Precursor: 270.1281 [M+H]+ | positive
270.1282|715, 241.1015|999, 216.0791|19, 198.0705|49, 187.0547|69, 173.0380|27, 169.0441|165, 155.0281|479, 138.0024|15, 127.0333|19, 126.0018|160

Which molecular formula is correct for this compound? C12H19N3O2S
Label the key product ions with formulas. 241.1015 C11H17N2O2S+, 198.0705 C8H12N3OS+, 169.0441 C7H9N2OS+, 155.0281 C6H7N2OS+, 126.0018 C5H4NOS+
Resolved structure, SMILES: CCC1COCCN1C(=O)c1csc(CCN)n1
Instrument: Bruker timsTOF Pro 2
Collision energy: 20 eV
